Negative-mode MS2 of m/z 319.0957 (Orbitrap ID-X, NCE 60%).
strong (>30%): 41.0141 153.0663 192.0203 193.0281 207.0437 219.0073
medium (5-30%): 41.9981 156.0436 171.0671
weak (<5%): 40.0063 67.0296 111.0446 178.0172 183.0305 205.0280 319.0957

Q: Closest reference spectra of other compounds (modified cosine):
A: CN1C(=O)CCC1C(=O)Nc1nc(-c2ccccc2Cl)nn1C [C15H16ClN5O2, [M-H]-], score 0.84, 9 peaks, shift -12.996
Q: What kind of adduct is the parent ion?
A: [M-H]-
Q: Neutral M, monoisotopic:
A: 320.1040
Q: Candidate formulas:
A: C10H18Cl2N8 (-0.5 ppm), C18H15F3O2 (+1.8 ppm), C15H17ClN4O2 (-3.2 ppm); 37 CHNOPSFCl formulas within 5 ppm
Q: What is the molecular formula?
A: C15H17ClN4O2
Q: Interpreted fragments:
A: 219.0073 C9H4ClN4O-; 207.0437 C9H8ClN4-; 193.0281 C8H6ClN4-
Q: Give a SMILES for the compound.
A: Cn1nc(-c2ccccc2Cl)nc1NC(=O)C1CCOCC1
Q: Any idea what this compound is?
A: N-[3-(2-chlorophenyl)-1-methyl-1H-1,2,4-triazol-5-yl]oxane-4-carboxamide
